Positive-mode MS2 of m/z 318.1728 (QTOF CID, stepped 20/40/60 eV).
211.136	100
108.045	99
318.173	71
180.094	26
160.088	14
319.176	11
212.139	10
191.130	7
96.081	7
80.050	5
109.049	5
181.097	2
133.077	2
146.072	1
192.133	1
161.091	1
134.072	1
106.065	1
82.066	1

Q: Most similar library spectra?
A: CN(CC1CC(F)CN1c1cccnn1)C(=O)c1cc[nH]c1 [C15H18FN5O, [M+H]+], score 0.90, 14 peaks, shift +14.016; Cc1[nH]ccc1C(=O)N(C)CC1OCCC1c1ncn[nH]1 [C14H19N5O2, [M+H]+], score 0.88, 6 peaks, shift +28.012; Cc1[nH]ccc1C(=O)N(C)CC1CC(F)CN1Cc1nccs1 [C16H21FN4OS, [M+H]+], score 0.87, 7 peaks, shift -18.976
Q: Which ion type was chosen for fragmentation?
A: [M+H]+
Q: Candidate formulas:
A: C16H20FN5O (+1.1 ppm), C18H24ClN3 (-1.1 ppm), C10H22F3N5O3 (-6.2 ppm), C13H24FN5OS (-9.6 ppm); 25 CHNOPSFCl formulas within 10 ppm
Q: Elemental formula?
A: C16H20FN5O
Q: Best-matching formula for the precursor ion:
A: C16H21FN5O+
Q: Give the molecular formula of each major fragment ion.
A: 211.136 C10H16FN4+, 191.130 C10H15N4+, 180.094 C9H11FN3+, 108.045 C6H6NO+, 96.081 C6H10N+
Q: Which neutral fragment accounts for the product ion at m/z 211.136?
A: C6H5NO
Q: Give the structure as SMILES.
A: Cc1[nH]ccc1C(=O)N(C)CC1CC(F)CN1c1ccncn1
